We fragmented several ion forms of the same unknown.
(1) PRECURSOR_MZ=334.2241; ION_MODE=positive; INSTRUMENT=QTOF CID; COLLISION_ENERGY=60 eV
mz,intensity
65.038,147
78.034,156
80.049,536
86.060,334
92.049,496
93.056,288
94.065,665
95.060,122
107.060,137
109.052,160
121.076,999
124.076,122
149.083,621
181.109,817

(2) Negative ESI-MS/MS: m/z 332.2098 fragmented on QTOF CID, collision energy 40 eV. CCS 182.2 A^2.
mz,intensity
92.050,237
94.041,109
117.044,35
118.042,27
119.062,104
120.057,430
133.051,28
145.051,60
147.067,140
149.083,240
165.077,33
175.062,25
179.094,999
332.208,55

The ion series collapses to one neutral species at 333.2168 from 334.2241 as [M+H]+; 333.2171 from 332.2098 as [M-H]-.
Question: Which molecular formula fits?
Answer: C17H27N5O2
Question: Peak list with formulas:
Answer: from the [M+H]+ precursor, 181.109 C8H13N4O+, 149.083 C7H9N4+, 121.076 C7H9N2+, 94.065 C6H8N+, 80.049 C5H6N+
Question: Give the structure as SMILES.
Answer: COC1CN(CC(=O)N(C2CCCC2)C2CC2)CC1c1c[nH]nn1
